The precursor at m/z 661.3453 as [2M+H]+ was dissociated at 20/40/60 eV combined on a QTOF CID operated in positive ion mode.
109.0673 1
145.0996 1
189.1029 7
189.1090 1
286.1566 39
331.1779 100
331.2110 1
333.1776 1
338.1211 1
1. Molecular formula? C17H22N4O3
2. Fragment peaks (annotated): 331.1779 C17H23N4O3+; 286.1566 C16H20N3O2+; 189.1029 C11H13N2O+
3. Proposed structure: C1CCC(C(N)=O)N1Cc1cccc(NC(=O)C2CCC(=O)N2)c1
